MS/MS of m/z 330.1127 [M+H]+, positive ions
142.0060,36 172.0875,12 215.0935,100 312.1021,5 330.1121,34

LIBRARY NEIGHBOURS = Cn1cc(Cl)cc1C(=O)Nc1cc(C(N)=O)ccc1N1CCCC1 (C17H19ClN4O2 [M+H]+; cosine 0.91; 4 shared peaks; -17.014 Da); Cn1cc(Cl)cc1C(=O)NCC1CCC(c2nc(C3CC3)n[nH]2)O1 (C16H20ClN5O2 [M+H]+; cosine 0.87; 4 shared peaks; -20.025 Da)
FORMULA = C16H16ClN5O
FRAGMENTS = 312.1021 C16H15ClN5+; 215.0935 C11H11N4O+; 172.0875 C10H10N3+; 142.0060 C6H5ClNO+
RDBE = 11
SMILES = Cn1cc(Cl)cc1C(=O)NCCc1nc(-c2ccccc2)n[nH]1
INSTRUMENT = Bruker timsTOF Pro 2
COLLISION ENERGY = 20 eV
CCS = 178.4
